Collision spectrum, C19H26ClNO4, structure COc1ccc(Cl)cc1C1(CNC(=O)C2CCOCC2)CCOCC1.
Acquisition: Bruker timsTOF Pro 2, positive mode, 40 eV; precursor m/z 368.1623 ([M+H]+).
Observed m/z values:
s, 30-100%:
85.0648	155.0264	186.1045	221.0734
m, 5-30%:
67.0543	97.0651	113.0597	193.0422	195.0586	209.0735	239.0842
CCS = 185.7
